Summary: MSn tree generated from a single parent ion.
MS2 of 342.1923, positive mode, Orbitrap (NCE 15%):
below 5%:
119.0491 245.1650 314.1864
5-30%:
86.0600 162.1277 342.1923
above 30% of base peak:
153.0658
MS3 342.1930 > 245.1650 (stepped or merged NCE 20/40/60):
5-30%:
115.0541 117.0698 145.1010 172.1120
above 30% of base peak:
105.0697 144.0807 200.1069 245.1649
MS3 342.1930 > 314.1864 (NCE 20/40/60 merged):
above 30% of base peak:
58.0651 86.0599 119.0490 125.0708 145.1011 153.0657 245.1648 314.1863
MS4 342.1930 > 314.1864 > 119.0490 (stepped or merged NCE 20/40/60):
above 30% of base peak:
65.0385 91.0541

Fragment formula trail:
C18H24N5O2+ -(N2)-> C18H24N3O2+
Adduct	[M+H]+
Formula	C18H23N5O2
Smiles	Cc1ccccc1C1CCN(C(=O)c2cn(CC(=O)N(C)C)nn2)C1
